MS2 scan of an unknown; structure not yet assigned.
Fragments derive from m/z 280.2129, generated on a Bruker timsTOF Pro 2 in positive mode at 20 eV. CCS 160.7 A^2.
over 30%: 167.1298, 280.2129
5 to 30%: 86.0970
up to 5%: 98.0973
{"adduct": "[M+H]+", "formula": "C14H25N5O", "groups": "amide; primary amine; piperidine", "smiles": "C(=O)(C(N)C(C)(C)C)N1CCCC(Cn2cncn2)C1", "name": "(2S)-2-amino-3,3-dimethyl-1-{3-[(1H-1,2,4-triazol-1-yl)methyl]piperidin-1-yl}butan-1-one"}
